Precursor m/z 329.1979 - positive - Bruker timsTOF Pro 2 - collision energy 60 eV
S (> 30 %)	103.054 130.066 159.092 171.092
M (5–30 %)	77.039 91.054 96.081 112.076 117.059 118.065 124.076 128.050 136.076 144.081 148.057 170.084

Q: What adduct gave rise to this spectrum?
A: [M+H]+
Q: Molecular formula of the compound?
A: C18H24N4O2
Q: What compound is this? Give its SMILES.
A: Cc1ncc(CN2CCCC(O)(CC(N)=O)C2)n1-c1ccccc1
Q: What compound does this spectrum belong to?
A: 2-{3-hydroxy-1-[(2-methyl-1-phenyl-1H-imidazol-5-yl)methyl]piperidin-3-yl}acetamide
